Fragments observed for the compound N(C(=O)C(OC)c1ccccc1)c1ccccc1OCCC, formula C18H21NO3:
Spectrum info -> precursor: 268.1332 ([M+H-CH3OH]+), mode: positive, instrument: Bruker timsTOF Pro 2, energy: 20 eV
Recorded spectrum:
[92.0514, 3%] = C6H6N+, [120.0458, 4%] = C7H6NO+, [148.0401, 100%] = C8H6NO2+, [153.0702, 3%], [190.0861, 52%] = C11H12NO2+, [198.0925, 18%] = C13H12NO+, [226.0869, 37%] = C14H12NO2+, [240.1373, 15%] = C16H18NO+, [268.1325, 21%] = C17H18NO2+
